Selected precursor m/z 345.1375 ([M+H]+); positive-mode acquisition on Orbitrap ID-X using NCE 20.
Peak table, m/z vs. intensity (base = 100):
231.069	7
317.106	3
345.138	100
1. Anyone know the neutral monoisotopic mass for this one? 344.1307
2. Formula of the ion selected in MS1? C17H21N4O2S+
3. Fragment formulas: 317.106 C15H17N4O2S+, 231.069 C11H11N4S+
4. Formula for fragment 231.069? C11H11N4S+
5. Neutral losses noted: C2H4 (ethylene) to 317.106
6. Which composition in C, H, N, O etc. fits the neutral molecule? C17H20N4O2S
7. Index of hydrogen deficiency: 10
8. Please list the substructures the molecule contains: ester; thioether; benzene ring; indole
9. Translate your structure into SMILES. CCOC(=O)C(CC)Sc1nnc(-c2c[nH]c3ccccc23)n1C
